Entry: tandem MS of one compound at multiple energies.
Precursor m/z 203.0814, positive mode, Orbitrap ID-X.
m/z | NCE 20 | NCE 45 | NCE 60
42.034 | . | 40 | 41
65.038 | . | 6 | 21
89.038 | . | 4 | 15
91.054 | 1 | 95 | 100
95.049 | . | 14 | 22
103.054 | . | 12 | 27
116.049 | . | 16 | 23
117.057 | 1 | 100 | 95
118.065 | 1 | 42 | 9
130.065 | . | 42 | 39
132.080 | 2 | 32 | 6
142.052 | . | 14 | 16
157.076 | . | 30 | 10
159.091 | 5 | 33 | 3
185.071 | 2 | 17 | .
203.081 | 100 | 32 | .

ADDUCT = [M+H]+
FORMULA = C11H10N2O2
SMILES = Cn1cc(-c2cccc(C(=O)O)c2)cn1
